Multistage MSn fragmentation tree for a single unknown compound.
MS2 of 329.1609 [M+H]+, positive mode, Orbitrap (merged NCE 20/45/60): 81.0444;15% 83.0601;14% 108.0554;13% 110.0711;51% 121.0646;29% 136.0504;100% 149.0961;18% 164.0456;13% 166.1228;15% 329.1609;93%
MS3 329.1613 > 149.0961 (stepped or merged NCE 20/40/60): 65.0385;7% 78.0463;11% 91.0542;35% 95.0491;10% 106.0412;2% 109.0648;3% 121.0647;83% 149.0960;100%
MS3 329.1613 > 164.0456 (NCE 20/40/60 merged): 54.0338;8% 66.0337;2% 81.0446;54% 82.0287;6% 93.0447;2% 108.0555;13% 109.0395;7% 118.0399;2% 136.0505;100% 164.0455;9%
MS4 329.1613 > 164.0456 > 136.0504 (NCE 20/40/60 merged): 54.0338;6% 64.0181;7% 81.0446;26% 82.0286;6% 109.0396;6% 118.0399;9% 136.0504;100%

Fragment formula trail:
C17H21N4O3+ -(C7H8N4O2)-> C10H13O+
C17H21N4O3+ -(C10H15NO)-> C7H6N3O2+ -(CO)-> C6H6N3O+
- What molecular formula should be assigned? C17H20N4O3
- SMILES: COc1cccc(CCCN2C(=O)NC(Cc3cnc[nH]3)C2=O)c1
